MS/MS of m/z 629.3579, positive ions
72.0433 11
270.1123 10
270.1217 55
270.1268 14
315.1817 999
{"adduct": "[2M+H]+", "formula": "C17H22N4O2", "smiles": "CCc1cc(C(=O)Nc2ccc(C(=O)N(C)C)c(C)c2)n(C)n1", "instrument": "Bruker timsTOF Pro 2", "collision_energy": "40 eV", "ccs": "256.4"}
